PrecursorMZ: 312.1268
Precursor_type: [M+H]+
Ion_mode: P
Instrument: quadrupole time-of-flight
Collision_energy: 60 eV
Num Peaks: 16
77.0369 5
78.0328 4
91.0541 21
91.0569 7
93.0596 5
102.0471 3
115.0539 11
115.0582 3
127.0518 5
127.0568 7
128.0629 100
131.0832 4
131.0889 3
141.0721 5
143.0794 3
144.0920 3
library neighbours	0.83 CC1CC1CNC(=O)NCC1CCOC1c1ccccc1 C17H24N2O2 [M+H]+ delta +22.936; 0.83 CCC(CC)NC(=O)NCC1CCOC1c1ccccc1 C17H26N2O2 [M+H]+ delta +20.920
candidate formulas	C15H21NO4S (+1.3 ppm), C18H18ClN3 (+1.9 ppm), C15H18FNO5 (+8.4 ppm); 36 CHNOPSFCl formulas within 10 ppm
formula	C15H21NO4S
name	2-(ethanesulfonyl)-N-{[(2S,3R)-2-phenyloxolan-3-yl]methyl}acetamide
smiles	C1CC(CNC(=O)CS(=O)(=O)CC)C(c2ccccc2)O1
